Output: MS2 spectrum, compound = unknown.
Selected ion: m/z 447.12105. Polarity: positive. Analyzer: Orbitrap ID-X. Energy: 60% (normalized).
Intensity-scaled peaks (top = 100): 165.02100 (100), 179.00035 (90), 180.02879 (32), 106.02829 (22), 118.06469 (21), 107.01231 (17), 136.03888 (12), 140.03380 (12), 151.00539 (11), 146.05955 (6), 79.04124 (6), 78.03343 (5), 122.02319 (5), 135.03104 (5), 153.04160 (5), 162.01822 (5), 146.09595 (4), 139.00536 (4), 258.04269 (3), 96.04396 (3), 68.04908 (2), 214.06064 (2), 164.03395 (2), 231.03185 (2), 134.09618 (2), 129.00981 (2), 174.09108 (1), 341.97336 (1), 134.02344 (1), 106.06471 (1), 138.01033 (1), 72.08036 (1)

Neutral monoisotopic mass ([M+H]+): 447.12105 - 1.0073 = 446.1138 Da
Candidates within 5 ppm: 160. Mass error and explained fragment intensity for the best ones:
C15H23N6O6PS +0.1 ppm, 100%
C16H23ClN6O5S -0.3 ppm, 100%
C13H17F2N10O4P -0.5 ppm, 100%
C14H17ClF2N10O3 -0.9 ppm, 100%
C24H19ClN4O3 -1.8 ppm, 100%
Equal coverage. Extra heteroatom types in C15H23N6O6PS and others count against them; C24H19ClN4O3 stands (-1.8 ppm, RDBE 17).
Taking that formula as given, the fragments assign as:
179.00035 C8H4ClN2O+, loss of C16H16N2O2
151.00539 C7H4ClN2+, loss of C17H16N2O3
146.05955 C9H8NO+, loss of C15H12ClN3O2
136.03888 C7H6NO2+, loss of C17H14ClN3O
118.06469 C8H8N+, loss of C16H12ClN3O3
106.02829 C6H4NO+, loss of C18H16ClN3O2
79.04124 C5H5N+, loss of C19H15ClN3O3
The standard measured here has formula C24H19ClN4O3 and structure c1cc(Cl)ccc1-c1noc(-c2cccn(CC(=O)N3CCCc4ccccc43)c2=O)n1.
